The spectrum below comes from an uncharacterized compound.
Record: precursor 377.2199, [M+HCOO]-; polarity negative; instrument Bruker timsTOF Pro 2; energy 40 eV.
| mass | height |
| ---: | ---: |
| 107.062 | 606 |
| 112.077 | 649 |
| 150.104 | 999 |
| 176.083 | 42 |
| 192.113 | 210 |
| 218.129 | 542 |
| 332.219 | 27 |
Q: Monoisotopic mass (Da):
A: 332.2212
Q: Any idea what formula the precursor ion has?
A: C19H29N4O4-
Q: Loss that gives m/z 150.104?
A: C11H17NO4
Q: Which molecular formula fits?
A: C18H28N4O2
Q: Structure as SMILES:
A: c1ccc(NCCNC(=O)CC(C)NC(=O)C2CCCC2)nc1C
